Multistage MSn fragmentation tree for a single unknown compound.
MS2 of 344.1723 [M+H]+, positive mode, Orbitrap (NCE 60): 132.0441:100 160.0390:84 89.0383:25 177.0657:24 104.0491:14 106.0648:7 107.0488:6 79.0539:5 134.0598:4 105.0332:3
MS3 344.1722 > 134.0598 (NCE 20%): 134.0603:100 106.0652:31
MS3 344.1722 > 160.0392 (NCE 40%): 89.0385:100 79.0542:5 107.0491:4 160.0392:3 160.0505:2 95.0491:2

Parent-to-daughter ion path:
C17H22N5O3+ -(C9H14N4O2)-> C8H8NO+
C17H22N5O3+ -(C8H16N4O)-> C9H6NO2+
Q: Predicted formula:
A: C17H21N5O3
Q: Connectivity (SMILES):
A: Cc1noc(C2CCN(C(=O)c3ccc(CNC(N)=O)cc3)CC2)n1
Q: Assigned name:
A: ({4-[4-(3-methyl-1,2,4-oxadiazol-5-yl)piperidine-1-carbonyl]phenyl}methyl)urea
